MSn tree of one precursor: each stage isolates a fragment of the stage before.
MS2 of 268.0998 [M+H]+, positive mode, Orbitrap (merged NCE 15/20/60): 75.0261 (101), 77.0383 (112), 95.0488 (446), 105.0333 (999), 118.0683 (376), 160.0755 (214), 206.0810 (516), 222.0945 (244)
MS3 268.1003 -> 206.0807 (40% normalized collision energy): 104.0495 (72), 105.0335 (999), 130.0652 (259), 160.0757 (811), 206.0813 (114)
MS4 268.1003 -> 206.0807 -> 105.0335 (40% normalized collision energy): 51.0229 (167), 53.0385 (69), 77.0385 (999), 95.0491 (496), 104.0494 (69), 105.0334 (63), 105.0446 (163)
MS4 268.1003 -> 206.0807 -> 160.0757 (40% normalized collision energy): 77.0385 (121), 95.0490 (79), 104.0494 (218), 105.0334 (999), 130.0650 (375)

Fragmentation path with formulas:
C13H18NO3S+ -(C2H6S)-> C11H12NO3+ -(C4H7NO2)-> C7H5O+
C13H18NO3S+ -(C2H6S)-> C11H12NO3+ -(CH2O2)-> C10H10NO+
What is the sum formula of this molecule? C13H17NO3S. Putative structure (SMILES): CCSCCC(NC(=O)c1ccccc1)C(=O)O.
